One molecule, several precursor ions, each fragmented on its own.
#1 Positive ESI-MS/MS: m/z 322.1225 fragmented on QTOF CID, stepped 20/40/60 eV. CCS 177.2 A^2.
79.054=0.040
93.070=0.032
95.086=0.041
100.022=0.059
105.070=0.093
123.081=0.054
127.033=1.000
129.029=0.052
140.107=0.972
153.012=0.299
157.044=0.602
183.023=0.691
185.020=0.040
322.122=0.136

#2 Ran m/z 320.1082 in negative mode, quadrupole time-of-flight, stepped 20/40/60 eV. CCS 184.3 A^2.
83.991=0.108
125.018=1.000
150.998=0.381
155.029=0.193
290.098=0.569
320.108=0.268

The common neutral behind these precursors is 321.1152 from 322.1225 as [M+H]+, 321.1155 from 320.1082 as [M-H]-.
{"formula": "C15H19N3O3S", "fragments": "from the [M+H]+ precursor, 157.044 C6H9N2OS+; 153.012 C6H5N2OS+; 140.107 C8H14NO+; 127.033 C5H7N2S+; 105.070 C8H9+", "smiles": "O=C(NCC1CC2OC1C1CC21)Nc1nc2c(s1)COCC2"}
